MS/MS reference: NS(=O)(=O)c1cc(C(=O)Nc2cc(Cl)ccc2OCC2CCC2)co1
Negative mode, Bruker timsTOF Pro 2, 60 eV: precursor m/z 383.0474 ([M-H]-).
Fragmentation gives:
Peak m/z = 77.9653 79.9796 140.9984 167.9858 181.0524 190.0054 206.0038 217.9980 235.0028
Intensity = 0.61 0.08 0.59 1.00 0.05 0.06 0.06 0.07 0.11
ion = [NO2S-] [H2NO2S-] - [C7H3ClNO2-] - [C10H5ClNO-] - - -
